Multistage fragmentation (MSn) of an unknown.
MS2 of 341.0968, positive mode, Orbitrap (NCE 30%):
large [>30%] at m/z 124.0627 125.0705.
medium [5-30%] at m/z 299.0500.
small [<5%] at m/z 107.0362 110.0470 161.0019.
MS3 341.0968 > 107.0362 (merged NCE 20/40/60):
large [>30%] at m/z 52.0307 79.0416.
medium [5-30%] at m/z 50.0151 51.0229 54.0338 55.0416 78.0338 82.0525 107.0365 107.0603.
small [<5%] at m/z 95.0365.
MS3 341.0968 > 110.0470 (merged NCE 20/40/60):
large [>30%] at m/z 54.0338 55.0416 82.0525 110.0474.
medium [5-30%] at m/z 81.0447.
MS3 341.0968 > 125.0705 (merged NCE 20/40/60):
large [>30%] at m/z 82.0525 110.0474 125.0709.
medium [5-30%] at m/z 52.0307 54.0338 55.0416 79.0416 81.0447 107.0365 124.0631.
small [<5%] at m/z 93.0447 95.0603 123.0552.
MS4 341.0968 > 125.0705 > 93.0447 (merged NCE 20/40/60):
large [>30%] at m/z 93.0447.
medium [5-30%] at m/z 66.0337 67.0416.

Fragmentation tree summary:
C15H18FN2O4S+ -(C9H13FNO3S)-> C6H5NO+
C15H18FN2O4S+ -(C10H12FO3S)-> C5H6N2O+
C15H18FN2O4S+ -(C9H9FO3S)-> C6H9N2O+ -(CH4O)-> C5H5N2+
Q: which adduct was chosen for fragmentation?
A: [M+H]+
Q: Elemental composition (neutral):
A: C15H17FN2O4S
Q: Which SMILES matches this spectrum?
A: CC(C)Oc1ccc(F)cc1S(=O)(=O)Nc1cccnc1OC
